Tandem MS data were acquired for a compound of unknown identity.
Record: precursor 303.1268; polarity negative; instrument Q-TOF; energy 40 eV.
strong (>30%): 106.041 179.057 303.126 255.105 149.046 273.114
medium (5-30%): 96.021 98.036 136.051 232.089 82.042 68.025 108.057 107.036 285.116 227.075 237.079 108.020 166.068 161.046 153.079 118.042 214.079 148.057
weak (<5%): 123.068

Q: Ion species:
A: [M-H]-
Q: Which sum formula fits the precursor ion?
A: C15H16FN4O2-
Q: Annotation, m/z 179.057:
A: C7H7N4O2-
Q: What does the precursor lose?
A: CH2O (formaldehyde) to 273.114
Q: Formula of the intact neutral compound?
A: C15H17FN4O2
Q: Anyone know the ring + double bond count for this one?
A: 9
Q: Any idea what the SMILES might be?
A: n1cnc(C2OCCC2NC(=O)c2cc(F)ccc2CC)[nH]1
Q: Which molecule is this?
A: 2-ethyl-5-fluoro-N-[(2R,3S)-2-(1H-1,2,4-triazol-5-yl)oxolan-3-yl]benzamide
